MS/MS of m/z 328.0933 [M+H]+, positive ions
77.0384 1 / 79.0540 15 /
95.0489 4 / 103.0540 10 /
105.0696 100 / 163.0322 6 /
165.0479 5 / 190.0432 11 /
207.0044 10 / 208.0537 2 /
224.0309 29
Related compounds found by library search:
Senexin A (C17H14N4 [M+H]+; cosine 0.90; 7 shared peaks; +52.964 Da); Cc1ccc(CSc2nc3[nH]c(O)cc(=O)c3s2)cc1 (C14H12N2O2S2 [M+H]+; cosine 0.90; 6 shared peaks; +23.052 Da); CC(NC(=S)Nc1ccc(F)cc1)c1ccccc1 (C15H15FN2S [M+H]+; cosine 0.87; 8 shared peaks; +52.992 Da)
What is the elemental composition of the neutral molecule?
C17H17N3S2
Which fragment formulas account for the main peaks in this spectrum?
224.0309 C9H10N3S2+; 190.0432 C9H8N3S+; 105.0696 C8H9+; 103.0540 C8H7+; 79.0540 C6H7+
Propose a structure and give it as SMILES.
Nc1nc(SCCc2ccccc2)nc2sc3c(c12)CCC3
Which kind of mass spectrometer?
Orbitrap ID-X
Collision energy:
NCE 60
